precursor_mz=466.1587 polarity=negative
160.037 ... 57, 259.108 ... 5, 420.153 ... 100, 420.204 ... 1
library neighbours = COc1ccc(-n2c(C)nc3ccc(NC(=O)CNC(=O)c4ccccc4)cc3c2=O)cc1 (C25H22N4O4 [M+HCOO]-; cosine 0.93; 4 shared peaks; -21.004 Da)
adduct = [M+HCOO]-
candidate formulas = C13H26F3N5O5S (-0.4 ppm), C12H29Cl2N7O5 (-0.5 ppm), C21H22F3N3O3 (-2.0 ppm), C19H22ClF2N7 (+2.8 ppm); 82 CHNOPSFCl formulas within 5 ppm
formula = C21H22F3N3O3
fragments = 420.153 C21H21F3N3O3-; 259.108 C14H15N2O3-
smiles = CCOc1ccc(N2CC(CNC(=O)Nc3ccc(C(F)(F)F)cc3)CC2=O)cc1
instrument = Orbitrap ID-X
collision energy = NCE 15
